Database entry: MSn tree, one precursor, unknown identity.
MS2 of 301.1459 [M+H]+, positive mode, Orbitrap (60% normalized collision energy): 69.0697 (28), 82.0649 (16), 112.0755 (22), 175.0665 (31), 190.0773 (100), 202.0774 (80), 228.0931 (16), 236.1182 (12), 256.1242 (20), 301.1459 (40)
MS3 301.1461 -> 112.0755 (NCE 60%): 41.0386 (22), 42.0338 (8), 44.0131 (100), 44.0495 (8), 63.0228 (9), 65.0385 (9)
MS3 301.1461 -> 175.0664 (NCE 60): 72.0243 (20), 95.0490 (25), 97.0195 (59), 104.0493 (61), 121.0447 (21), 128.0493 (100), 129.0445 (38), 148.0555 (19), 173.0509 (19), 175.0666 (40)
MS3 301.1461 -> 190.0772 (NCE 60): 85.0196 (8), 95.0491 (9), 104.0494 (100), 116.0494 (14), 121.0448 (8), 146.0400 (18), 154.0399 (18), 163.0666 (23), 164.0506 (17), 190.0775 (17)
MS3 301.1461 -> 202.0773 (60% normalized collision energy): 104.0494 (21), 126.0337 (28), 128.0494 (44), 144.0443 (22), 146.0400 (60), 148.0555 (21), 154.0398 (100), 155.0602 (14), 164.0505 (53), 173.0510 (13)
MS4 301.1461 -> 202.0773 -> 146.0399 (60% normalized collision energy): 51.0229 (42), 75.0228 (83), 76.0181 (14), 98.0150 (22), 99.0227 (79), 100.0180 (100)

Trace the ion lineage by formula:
C16H18FN4O+ -(C10H8FN3)-> C6H10NO+
C16H18FN4O+ -(C6H10N2O)-> C10H8FN2+
C16H18FN4O+ -(C6H9NO)-> C10H9FN3+
C16H18FN4O+ -(C5H9NO)-> C11H9FN3+ -(C2H4N2)-> C9H5FN+
1. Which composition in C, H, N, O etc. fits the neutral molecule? C16H17FN4O
2. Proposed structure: O=C(Nc1ncnc(-c2ccccc2)c1F)C1CCNCC1
3. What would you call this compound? N-(5-Fluoro-6-phenylpyrimidin-4-yl)piperidine-4-carboxamide
